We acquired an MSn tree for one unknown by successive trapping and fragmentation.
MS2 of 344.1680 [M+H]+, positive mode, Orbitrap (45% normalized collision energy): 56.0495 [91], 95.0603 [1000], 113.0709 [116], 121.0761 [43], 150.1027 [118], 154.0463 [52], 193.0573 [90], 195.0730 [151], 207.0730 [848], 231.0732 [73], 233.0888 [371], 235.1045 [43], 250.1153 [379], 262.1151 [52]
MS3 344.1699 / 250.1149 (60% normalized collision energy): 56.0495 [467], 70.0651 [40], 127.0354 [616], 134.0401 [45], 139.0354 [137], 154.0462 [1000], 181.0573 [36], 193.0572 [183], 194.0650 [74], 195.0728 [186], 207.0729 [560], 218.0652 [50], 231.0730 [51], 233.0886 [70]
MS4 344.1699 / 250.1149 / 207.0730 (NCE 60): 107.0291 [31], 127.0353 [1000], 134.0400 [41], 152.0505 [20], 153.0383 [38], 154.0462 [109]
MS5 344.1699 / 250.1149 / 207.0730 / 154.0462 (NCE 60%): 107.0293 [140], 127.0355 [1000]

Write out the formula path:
C18H20F2N5+, minus C5H6N2 gives C13H14F2N3+, minus C2H5N gives C11H9F2N2+, minus C3H3N gives C8H6F2N+
Write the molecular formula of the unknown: C18H19F2N5. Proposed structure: Cc1cn[nH]c1CNC1CCc2nc(-c3ccc(F)cc3F)cn2C1.
